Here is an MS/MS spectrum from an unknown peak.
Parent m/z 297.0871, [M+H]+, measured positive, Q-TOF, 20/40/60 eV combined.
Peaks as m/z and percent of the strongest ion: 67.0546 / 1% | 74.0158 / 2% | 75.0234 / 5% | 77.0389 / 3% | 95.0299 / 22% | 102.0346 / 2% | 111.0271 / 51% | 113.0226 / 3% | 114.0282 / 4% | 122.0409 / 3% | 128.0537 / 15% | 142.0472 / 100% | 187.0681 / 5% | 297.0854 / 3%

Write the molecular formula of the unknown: C14H14F2N2OS
Functional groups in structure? amide, aniline nitrogen, benzene ring, thiophene, aryl fluoride
Molecular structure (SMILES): O=C(CNc1cc(F)ccc1F)NCCc1cccs1
